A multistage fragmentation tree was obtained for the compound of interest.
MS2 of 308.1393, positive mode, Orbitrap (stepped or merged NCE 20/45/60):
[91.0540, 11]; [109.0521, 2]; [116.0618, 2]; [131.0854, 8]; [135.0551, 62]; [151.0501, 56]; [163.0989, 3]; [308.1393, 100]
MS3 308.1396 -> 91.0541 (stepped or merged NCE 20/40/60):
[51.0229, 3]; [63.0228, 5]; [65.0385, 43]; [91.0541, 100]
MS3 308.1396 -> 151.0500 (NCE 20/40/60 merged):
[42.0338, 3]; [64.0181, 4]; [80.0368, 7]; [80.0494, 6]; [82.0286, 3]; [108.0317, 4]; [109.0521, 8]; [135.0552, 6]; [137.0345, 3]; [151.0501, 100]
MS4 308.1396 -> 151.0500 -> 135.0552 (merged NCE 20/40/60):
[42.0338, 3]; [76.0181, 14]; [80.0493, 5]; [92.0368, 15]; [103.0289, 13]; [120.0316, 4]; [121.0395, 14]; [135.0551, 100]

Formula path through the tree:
C18H18N3O2+ -(C11H11N3O2)-> C7H7+
1. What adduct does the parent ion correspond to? [M+H]+
2. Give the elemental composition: C18H17N3O2
3. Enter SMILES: Cn1ccc(-c2noc(C(c3ccccc3)C3CC3)n2)cc1=O
